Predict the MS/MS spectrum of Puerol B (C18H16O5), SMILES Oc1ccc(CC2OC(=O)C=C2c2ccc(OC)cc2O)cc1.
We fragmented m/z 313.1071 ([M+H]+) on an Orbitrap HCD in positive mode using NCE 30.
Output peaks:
107.0491 53 C7H7O+
123.0439 5 C7H7O2+
145.0649 14 C10H9O+
147.0442 18 C9H7O2+
151.0390 10 C8H7O3+
175.0756 14 C11H11O2+
201.0548 11 C12H9O3+
207.0652 11 C11H11O4+
236.0835 15 C16H12O2+
239.1072 9 C16H15O2+
249.0910 5 C17H13O2+
252.0782 10 C16H12O3+
253.0861 100 C16H13O3+
267.1019 75 C17H15O3+
271.0967 6 C16H15O4+
295.0970 45 C18H15O4+
